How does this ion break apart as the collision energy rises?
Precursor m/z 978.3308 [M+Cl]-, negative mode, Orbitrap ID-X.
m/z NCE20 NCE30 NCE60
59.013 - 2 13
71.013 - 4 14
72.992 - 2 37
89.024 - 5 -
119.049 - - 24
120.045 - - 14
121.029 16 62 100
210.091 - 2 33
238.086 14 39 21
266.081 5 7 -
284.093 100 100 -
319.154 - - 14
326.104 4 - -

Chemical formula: C50H57NO17
Molecular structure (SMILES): CC(=O)OC12COC1CC(OC1OCC(O)C(O)C1O)C1(C)C(=O)C(O)C3=C(C)C(OC(=O)C(O)C(NC(=O)c4ccccc4)c4ccccc4)CC(O)(C(OC(=O)c4ccccc4)C21)C3(C)C
Compound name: 10-Deacetyl-7-xylosyl Paclitaxel
Which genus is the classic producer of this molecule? Taxus
